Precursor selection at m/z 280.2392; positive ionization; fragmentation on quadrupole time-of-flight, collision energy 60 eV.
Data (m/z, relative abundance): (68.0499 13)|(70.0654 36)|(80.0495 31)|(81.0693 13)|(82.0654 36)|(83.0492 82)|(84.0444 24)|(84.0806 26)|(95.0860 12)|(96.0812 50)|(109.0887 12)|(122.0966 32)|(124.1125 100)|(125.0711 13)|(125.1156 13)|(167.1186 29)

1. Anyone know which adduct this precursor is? [M+H]+
2. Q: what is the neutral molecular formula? C16H29N3O
3. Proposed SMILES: CC1(C)CN(C(=O)NC2CCN(C3CC3)CC2)C1(C)C
